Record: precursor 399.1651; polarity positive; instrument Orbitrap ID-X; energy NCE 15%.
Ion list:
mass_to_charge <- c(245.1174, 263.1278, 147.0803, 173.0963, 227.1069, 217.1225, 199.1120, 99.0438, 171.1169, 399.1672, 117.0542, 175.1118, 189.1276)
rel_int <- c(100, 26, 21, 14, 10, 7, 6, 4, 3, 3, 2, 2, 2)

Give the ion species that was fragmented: [M+H]+. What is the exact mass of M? 398.1577. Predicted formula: C19H26O9. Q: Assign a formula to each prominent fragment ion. 263.1278 C15H19O4+; 245.1174 C15H17O3+; 227.1069 C15H15O2+; 173.0963 C12H13O+; 147.0803 C10H11O+. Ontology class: Lipids and lipid-like molecules > Prenol lipids > Sesquiterpenoids. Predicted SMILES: C=C(COC(=O)C(O)C(O)CO)C12OC1C1(C)C(=CC2=O)C(O)C(O)CC1C.
